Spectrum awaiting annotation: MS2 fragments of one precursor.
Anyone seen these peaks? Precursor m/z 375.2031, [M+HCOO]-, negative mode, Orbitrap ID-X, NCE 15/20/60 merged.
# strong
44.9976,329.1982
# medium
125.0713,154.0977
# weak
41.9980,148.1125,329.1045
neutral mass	330.2056
precursor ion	C19H27N4O4-
fragments	329.1982 C18H25N4O2-, 154.0977 C7H12N3O-, 148.1125 C10H14N-, 125.0713 C6H9N2O-, 41.9980 CNO-
formula	C18H26N4O2
name	N-(4-Tert-butylphenyl)-3-(3-oxopiperazin-1-yl)azetidine-1-carboxamide
smiles	CC(C)(C)c1ccc(NC(=O)N2CC(N3CCNC(=O)C3)C2)cc1
